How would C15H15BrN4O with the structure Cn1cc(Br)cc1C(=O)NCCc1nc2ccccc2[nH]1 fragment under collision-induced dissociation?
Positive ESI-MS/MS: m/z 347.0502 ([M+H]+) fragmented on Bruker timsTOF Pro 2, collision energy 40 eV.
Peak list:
Intense (above 30% of base peak): 185.9552	145.0763. Moderate (5-30%): 188.0825	157.9604	132.0686. Faint (below 5%): 92.0499.
